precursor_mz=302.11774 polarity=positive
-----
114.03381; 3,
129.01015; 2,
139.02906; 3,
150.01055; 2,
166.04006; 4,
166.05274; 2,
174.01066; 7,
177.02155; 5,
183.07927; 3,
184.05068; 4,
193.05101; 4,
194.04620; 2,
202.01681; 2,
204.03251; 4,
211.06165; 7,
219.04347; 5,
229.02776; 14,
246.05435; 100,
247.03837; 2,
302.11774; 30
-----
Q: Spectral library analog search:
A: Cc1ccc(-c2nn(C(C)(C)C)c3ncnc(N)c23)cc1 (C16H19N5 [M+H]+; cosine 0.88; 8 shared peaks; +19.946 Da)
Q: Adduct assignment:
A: [M+H]+
Q: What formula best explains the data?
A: C15H16ClN5
Q: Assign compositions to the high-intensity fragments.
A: 246.05435 C11H9ClN5+, 229.02776 C11H6ClN4+, 193.05101 C11H5N4+
Q: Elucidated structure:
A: CC(C)(C)n1nc(-c2ccc(Cl)cc2)c2c(N)ncnc21
Q: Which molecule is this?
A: PP-2
Q: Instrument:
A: Orbitrap ID-X, MSn scans merged into one pseudo-MS2
Q: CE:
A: stepped or merged NCE 20/30/40/60
